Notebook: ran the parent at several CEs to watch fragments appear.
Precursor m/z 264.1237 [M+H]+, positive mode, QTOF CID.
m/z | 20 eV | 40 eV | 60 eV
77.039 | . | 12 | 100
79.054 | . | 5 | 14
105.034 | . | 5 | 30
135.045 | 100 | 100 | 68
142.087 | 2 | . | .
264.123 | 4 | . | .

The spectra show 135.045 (C8H7O2+) as the strongest signal at low energy, with 77.039 (C6H5+) taking its place at high energy.
Question: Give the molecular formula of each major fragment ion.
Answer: 135.045 C8H7O2+, 105.034 C7H5O+, 79.054 C6H7+, 77.039 C6H5+
Question: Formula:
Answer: C14H17NO4
Question: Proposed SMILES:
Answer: C1(C(=O)N(C)Cc2ccc3c(c2)OCO3)CCCO1
Question: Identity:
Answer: N-[(1,3-dioxaindan-5-yl)methyl]-N-methyloxolane-2-carboxamide
